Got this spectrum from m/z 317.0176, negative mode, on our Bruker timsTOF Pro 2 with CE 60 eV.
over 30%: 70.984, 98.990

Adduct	[M-H]-
Formula	C13H10N4O2S2
Precursor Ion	C13H9N4O2S2-
Groups	thioether; benzene ring; thiazole
Smiles	c1nnc(SCc2csc(-c3ccc4c(c3)OCO4)n2)[nH]1
